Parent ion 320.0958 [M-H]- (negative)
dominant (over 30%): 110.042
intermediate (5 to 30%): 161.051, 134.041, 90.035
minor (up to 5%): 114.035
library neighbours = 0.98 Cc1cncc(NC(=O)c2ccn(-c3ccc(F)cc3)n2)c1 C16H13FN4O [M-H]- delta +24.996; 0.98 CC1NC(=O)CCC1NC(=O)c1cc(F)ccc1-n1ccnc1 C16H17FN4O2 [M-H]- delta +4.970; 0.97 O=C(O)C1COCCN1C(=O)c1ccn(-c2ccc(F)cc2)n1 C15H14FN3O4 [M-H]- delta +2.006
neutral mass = 321.1026
formula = C17H12FN5O
precursor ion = C17H11FN5O-
fragments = 161.051 C9H6FN2-
smiles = O=C(Nc1ccc2nccn2c1)c1ccn(-c2ccc(F)cc2)n1
instrument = Bruker timsTOF Pro 2
collision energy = 60 eV
ccs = 180.5
